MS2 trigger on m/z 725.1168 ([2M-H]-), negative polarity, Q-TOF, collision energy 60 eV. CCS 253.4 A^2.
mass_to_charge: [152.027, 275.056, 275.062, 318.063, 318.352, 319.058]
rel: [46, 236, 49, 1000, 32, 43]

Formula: C16H14ClN3O5
Precursor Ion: C32H27Cl2N6O10-
Fragments: 152.027 C8H7ClN-
Rdbe: 11
Groups: carboxylic acid, amide, urea, benzene ring, furan, aryl chloride
Name: 5-({[2-chloro-5-(2-oxoimidazolidin-1-yl)phenyl]formamido}methyl)furan-2-carboxylic acid
Smiles: O=C(O)c1ccc(CNC(=O)c2cc(N3CCNC3=O)ccc2Cl)o1
